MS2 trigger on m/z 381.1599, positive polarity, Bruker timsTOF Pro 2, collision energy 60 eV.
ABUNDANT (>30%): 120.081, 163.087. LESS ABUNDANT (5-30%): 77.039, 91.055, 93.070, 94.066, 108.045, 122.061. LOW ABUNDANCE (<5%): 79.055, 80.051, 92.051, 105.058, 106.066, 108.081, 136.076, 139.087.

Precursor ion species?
[M+H]+
Neutral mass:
380.1518
Can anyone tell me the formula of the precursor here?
C17H25N4O4S+
Annotate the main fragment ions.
163.087 C9H11N2O+, 122.061 C7H8NO+, 120.081 C8H10N+, 108.045 C6H6NO+, 94.066 C6H8N+, 91.055 C7H7+, 80.051 C5H6N+, 77.039 C6H5+
Assignment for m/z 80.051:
C5H6N+
Mass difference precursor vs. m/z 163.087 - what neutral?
C8H14N2O3S
Deduce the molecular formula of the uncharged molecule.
C17H24N4O4S
Unsaturation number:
8
Substructure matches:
amide, urea, pyridine
Proposed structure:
C(=O)(NCc1cnc(C)cc1C)N1CC2(C1)C(C(=O)NC)CCS2(=O)=O
